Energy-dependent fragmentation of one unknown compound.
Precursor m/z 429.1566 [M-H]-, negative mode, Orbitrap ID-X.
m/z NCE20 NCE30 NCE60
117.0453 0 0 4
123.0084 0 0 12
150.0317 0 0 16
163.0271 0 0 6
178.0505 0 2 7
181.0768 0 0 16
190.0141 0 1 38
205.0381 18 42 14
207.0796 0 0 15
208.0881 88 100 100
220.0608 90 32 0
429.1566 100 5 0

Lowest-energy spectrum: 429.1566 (C24H21N4O4-) on top. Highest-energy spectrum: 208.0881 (C13H10N3-) on top.
{"formula": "C24H22N4O4", "smiles": "COc1ccc(C(=O)NCC(=O)Nc2ccc(-n3cnc4ccccc43)cc2)cc1OC"}
